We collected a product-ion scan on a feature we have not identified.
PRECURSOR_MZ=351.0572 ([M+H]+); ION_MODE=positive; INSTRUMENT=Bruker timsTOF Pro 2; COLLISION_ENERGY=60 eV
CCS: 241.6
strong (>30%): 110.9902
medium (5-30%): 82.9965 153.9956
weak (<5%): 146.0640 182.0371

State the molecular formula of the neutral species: C16H15ClN2O3S. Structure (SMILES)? COc1ccc(Cl)c2c1N(C(=O)c1ccc(C(N)=O)s1)CCC2.
